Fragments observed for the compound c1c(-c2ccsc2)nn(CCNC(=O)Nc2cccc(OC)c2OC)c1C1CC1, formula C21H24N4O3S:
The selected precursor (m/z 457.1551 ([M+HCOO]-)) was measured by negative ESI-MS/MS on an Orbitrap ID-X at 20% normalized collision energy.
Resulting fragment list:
152.0708 : 100%, 44.9977 : 77%, 411.1488 : 73%, 189.0483 : 24%, 137.0474 : 14%, 221.0922 : 12%
